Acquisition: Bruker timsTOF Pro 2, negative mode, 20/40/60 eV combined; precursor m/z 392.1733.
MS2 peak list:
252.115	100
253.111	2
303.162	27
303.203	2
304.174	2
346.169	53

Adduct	[M+HCOO]-
Neutral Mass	347.1758
Precursor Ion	C18H23FN5O4-
Fragments	346.169 C17H21FN5O2-, 252.115 C12H15FN3O2-
Neutral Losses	CH2O2 (formic acid from the adduct) to 346.169
Formula	C17H22FN5O2
Rdbe	9
Groups	methoxy, aniline nitrogen, urea, benzene ring, piperazine, pyrazole, aryl fluoride
Name	4-(4-fluoro-3-methoxyphenyl)-N-[(3-methyl-1H-pyrazol-4-yl)methyl]piperazine-1-carboxamide
Smiles	COc1cc(N2CCN(C(=O)NCc3c[nH]nc3C)CC2)ccc1F
